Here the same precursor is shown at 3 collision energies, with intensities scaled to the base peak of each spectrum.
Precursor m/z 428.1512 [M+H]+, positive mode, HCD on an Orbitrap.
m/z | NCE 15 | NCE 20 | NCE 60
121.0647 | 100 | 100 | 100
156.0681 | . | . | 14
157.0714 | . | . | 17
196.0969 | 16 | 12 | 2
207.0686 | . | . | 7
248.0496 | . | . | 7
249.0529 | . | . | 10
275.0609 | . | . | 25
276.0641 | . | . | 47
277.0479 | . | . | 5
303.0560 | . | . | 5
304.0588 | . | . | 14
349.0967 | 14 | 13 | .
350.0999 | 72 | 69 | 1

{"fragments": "275.0609 C14H13NO3S+, 196.0969 C10H14NO3+, 121.0647 C8H9O+", "formula": "C23H25NO5S", "smiles": "COc1ccc(CN(C(=O)Cc2cccs2)c2cc(OC)c(OC)c(OC)c2)cc1", "name": "VII-31"}
